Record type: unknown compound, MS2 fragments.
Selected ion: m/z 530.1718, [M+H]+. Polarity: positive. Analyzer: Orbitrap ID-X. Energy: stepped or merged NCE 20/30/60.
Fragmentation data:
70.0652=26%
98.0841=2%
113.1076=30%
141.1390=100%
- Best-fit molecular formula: C26H29Cl2N5O3
- Which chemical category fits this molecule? Quinolines and derivatives / Aminoquinolines and derivatives
- Compound: Bosutinib
- Structure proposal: COc1cc(Nc2c(C#N)cnc3cc(OCCCN4CCN(C)CC4)c(OC)cc23)c(Cl)cc1Cl
